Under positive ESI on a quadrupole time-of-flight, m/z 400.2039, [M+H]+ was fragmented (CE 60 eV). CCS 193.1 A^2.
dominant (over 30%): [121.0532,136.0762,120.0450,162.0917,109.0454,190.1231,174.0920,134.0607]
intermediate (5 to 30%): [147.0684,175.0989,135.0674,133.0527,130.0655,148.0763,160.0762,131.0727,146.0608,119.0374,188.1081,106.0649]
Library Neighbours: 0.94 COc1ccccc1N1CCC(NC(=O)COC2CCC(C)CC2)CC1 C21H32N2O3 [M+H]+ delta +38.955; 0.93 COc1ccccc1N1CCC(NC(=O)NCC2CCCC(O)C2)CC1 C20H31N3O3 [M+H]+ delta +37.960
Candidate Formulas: C15H26FN9OS (+0.3 ppm), C22H26FN3O3 (+2.0 ppm), C21H31ClFNO3 (-2.6 ppm); 80 CHNOPSFCl formulas within 10 ppm
Formula: C22H26FN3O3
Precursor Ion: C22H27FN3O3+
Fragments: 190.1231 C12H16NO+; 162.0917 C10H12NO+; 160.0762 C10H10NO+; 136.0762 C8H10NO+; 133.0527 C8H7NO+; 131.0727 C9H9N+; 130.0655 C9H8N+; 109.0454 C7H6F+
Name: 2-(3-fluorophenyl)-N-({[1-(2-methoxyphenyl)piperidin-4-yl]carbamoyl}methyl)acetamide
Smiles: COc1ccccc1N1CCC(NC(=O)CNC(=O)Cc2cccc(F)c2)CC1
